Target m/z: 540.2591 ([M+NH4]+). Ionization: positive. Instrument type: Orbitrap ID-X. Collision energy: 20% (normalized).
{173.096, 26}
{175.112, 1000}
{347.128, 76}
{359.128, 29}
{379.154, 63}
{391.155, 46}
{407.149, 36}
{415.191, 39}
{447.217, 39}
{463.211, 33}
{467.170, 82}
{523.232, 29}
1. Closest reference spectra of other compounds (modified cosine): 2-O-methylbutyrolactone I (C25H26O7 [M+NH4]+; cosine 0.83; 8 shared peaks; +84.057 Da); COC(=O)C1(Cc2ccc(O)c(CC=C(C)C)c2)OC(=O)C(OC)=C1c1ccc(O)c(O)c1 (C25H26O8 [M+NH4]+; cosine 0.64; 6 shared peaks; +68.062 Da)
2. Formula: C30H34O8
3. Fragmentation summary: 467.170 C26H27O8+; 391.155 C24H23O5+; 379.154 C23H23O5+; 347.128 C22H19O4+; 175.112 C12H15O+
4. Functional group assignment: ester; lactone; phenol; methoxy; benzene ring; prenyl
5. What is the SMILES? COC(=O)C1(Cc2ccc(O)c(CC=C(C)C)c2)OC(=O)C(OC)=C1c1cc(O)c(O)c(CC=C(C)C)c1
